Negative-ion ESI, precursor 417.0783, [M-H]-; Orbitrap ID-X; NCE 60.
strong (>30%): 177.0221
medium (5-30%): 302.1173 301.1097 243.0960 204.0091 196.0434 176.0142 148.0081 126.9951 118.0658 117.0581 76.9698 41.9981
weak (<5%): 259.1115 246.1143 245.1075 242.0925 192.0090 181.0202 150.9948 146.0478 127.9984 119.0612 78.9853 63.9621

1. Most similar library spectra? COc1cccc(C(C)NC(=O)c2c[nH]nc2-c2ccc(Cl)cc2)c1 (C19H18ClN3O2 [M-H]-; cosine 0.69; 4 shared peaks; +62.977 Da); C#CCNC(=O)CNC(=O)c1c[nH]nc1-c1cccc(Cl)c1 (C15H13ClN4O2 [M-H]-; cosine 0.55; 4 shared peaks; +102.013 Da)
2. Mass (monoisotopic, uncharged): 418.0866
3. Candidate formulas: C18H19N4O4PS (-2.1 ppm), C25H11FN4O2 (-2.5 ppm), C19H19ClN4O3S (-2.5 ppm); 139 CHNOPSFCl formulas within 5 ppm
4. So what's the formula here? C19H19ClN4O3S
5. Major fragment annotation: 196.0434 C9H10NO2S-, 117.0581 C8H7N-, 76.9698 CHO2S-
6. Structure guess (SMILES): c1(C(C)NC(=O)c2cn[nH]c2-c2ccc(Cl)cc2)cccc(NS(C)(=O)=O)c1
